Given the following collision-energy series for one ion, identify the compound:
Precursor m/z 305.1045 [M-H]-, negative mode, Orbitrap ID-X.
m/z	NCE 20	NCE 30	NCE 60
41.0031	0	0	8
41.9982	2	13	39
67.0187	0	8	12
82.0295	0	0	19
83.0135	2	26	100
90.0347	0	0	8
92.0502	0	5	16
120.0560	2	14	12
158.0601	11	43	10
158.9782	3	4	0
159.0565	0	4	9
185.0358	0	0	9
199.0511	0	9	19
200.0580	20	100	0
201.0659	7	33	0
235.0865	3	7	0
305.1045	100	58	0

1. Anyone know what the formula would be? C17H14N4O2
2. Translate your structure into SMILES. Cc1onc(-c2ccccc2)c1C(=O)NN=Cc1ccncc1
3. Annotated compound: 5-methyl-3-phenyl-N'-(4-pyridinylmethylene)-4-isoxazolecarbohydrazide
